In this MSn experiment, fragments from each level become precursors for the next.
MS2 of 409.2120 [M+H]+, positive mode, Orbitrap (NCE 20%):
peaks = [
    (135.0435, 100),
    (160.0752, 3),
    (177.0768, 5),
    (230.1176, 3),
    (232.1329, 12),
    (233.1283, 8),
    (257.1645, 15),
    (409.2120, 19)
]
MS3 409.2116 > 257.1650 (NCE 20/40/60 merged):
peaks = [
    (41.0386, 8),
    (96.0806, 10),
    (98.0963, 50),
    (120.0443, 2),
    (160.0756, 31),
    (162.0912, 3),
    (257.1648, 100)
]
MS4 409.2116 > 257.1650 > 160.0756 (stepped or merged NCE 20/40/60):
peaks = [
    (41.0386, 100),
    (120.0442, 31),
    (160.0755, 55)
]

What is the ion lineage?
C24H29N2O4+ -(C8H8O3)-> C16H21N2O+ -(C6H11N)-> C10H10NO+
{"formula": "C24H28N2O4", "smiles": "COc1ccccc1C(=O)N1CCC(COc2ccccc2C(=O)NC2CC2)CC1"}
